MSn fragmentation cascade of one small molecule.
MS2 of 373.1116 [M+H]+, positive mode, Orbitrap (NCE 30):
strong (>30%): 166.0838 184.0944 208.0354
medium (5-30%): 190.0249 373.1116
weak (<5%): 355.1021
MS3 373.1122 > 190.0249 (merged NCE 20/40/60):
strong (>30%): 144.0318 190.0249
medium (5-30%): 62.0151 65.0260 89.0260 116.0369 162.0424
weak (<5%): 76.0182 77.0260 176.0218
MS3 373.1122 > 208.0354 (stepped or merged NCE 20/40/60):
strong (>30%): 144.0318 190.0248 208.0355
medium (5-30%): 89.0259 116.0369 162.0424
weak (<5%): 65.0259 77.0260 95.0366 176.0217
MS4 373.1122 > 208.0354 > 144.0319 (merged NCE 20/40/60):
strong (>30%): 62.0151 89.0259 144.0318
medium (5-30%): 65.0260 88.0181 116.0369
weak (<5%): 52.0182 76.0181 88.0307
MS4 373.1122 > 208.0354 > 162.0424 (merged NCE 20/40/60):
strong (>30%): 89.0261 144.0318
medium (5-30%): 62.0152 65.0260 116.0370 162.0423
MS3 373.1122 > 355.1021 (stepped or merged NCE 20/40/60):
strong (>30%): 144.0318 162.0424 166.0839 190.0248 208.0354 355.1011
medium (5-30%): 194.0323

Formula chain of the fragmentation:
C15H16F3N4O4+ -(C7H12F3NO)-> C8H4N3O3+
C15H16F3N4O4+ -(H2O)-> C15H14F3N4O3+
1. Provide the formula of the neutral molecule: C15H15F3N4O4
2. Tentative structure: O=C(c1n[nH]c2ccc([N+](=O)[O-])cc12)N1CCC(C(F)(F)F)C(CO)C1
3. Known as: [1-(5-nitro-1H-indazole-3-carbonyl)-4-(trifluoromethyl)piperidin-3-yl]methanol
